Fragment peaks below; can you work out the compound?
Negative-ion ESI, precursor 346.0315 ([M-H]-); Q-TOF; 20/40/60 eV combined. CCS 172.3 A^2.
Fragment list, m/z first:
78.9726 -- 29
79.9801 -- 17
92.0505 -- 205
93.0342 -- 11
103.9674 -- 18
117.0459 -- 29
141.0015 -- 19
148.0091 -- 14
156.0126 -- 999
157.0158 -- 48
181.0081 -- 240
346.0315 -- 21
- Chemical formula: C15H13N3O3S2
- Resolved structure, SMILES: NC(=O)CN(c1nc2ccccc2s1)S(=O)(=O)c1ccccc1
